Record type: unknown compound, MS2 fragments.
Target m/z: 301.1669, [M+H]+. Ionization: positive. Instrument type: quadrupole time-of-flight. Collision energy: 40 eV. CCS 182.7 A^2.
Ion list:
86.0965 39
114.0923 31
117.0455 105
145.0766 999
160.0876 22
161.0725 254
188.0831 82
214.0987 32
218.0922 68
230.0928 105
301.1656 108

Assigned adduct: [M+H]+. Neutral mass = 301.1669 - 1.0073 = 300.1596 Da.
Searched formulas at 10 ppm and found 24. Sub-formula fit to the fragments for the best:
C9H20N10S +1.0 ppm, 94%
C16H20N4O2 +3.3 ppm, 100%
C9H17FN10O +8.5 ppm, 100%
C11H18F2N8 -8.7 ppm, 67%
Rather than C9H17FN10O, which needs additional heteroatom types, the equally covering C16H20N4O2 is selected (+3.3 ppm, RDBE 9).
Major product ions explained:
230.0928 C12H12N3O2+, loss of C4H9N
218.0922 C11H12N3O2+, loss of C5H9N
214.0987 C12H12N3O+, loss of morpholine (C4H9NO)
188.0831 C10H10N3O+, loss of C6H11NO
114.0923 C6H12NO+, loss of C10H9N3O
86.0965 C5H12N+, loss of C11H9N3O2
Answer: (2R,6R)-2-[3-(4-cyclopropylpyridin-2-yl)-1,2,4-oxadiazol-5-yl]-4,6-dimethylmorpholine; C16H20N4O2; CC1CN(C)CC(c2nc(-c3cc(C4CC4)ccn3)no2)O1
